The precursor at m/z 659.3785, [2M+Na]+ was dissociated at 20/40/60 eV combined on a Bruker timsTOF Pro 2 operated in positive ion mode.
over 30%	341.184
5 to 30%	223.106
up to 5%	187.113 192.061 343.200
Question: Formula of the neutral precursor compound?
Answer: C18H26N2O3
Question: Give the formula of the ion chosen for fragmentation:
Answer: C36H52N4NaO6+
Question: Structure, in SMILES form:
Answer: CNC(=O)c1cccc(CNC(=O)COC2CCCCC2C)c1
